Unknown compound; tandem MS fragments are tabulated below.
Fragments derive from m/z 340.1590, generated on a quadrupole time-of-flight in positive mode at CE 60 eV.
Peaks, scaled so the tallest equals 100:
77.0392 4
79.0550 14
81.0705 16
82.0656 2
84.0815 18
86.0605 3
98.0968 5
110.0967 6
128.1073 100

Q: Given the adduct [M+H]+, what is the neutral mass? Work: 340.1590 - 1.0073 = 339.1517 Da.
Elemental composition C15H19F2N5O2 (+3.1 ppm, RDBE 8), picked from 39 formulas within 10 ppm.
Working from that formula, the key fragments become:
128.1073 C7H14NO+, loss of C8H6F2N4O
110.0967 C7H12N+, loss of C8H8F2N4O2
98.0968 C6H12N+, loss of C9H8F2N4O2
84.0815 C5H10N+, loss of C10H10F2N4O2; tetrahydropyridinium (piperidine type)
81.0705 C6H9+, loss of C9H11F2N5O2
So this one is [1-({1-[4-(difluoromethoxy)phenyl]-1H-1,2,3,4-tetrazol-5-yl}methyl)piperidin-2-yl]methanol, C15H19F2N5O2, with SMILES OCC1CCCCN1Cc1nnnn1-c1ccc(OC(F)F)cc1.
